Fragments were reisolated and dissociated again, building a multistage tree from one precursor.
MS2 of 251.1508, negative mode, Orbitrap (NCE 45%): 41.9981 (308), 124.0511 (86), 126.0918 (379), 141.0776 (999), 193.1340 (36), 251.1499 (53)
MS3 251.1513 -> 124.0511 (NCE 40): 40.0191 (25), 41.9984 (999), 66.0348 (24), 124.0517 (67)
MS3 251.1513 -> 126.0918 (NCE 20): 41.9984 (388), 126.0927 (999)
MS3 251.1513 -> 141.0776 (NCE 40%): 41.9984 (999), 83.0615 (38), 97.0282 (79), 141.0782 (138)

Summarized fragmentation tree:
C12H19N4O2- -(C7H13NO)-> C5H6N3O-
C12H19N4O2- -(C5H7N3O)-> C7H12NO-
C12H19N4O2- -(C7H10O)-> C5H9N4O-
adduct	[M-H]-
formula	C12H20N4O2
smiles	O=C(NCCCc1n[nH]c(=O)[nH]1)C1CCCCC1
name	N-[3-(5-oxo-2,5-dihydro-1H-1,2,4-triazol-3-yl)propyl]cyclohexanecarboxamide
